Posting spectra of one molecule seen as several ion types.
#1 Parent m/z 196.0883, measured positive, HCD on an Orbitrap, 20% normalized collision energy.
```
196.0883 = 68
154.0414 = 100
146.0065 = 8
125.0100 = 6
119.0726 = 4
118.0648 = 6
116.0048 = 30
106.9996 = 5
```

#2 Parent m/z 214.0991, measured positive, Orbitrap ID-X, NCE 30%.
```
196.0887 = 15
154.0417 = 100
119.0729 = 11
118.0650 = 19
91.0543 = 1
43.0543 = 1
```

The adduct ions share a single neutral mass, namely 213.0916 from 196.0883 as [M+H-H2O]+; 213.0918 from 214.0991 as [M+H]+.
{"formula": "C11H16ClNO", "fragments": "from the [M+H-H2O]+ precursor, 154.0414 C8H9ClN+; 119.0726 C8H9N+; 118.0648 C8H8N+", "class": "Halobenzenes", "name": "Clorprenaline", "smiles": "c1(C(O)CNC(C)C)ccccc1Cl"}
